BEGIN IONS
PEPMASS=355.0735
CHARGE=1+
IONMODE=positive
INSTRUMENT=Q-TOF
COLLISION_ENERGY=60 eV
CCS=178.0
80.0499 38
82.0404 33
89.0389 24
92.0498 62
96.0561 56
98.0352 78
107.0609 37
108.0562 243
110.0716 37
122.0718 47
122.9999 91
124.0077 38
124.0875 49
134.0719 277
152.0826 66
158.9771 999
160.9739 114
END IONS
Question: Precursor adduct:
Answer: [M+H]+
Question: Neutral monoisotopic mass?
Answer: 354.0650
Question: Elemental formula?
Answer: C15H16Cl2N4O2
Question: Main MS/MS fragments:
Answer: 158.9771 C7H5Cl2+; 134.0719 C7H8N3+; 108.0562 C5H6N3+
Question: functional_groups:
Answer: amide; benzene ring; aryl chloride
Question: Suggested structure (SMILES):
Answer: O=C(Cc1c(Cl)cccc1Cl)NCC1CCC(c2ncn[nH]2)O1
